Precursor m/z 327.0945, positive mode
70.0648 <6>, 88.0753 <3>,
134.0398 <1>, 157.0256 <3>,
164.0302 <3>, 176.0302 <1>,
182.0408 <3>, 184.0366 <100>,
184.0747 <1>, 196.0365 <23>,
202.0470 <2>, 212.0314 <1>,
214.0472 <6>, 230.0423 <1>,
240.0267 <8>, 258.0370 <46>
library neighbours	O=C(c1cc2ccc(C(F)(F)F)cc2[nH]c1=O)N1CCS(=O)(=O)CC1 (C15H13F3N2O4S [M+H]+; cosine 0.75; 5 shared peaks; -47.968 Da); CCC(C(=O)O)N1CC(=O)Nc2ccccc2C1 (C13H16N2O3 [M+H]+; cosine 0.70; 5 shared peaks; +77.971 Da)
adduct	[M+H]+
candidate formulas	C11H12F2N8S (-0.4 ppm), C9H14F3N6O2P (+1.3 ppm), C15H13F3N2O3 (-1.9 ppm); 42 CHNOPSFCl formulas within 5 ppm
formula	C15H13F3N2O3
fragments	240.0267 C11H5F3NO2+; 196.0365 C10H5F3N+; 184.0366 C9H5F3N+
groups	amide, alcohol, benzene ring, pyridine, trifluoromethyl
smiles	CC1(O)CN(C(=O)c2cc3ccc(C(F)(F)F)cc3[nH]c2=O)C1
instrument	Orbitrap ID-X
collision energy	60% (normalized)
